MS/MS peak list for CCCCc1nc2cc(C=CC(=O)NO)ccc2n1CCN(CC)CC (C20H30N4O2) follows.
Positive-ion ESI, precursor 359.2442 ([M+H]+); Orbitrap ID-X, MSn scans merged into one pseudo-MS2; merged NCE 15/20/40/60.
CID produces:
Tall, above 30% of base peak:
44.0494 [C2H6N+] / 100.1118 [C6H14N+]
Medium, 5-30%:
72.0805 [C4H10N+] / 359.2435 [C20H31N4O2+]
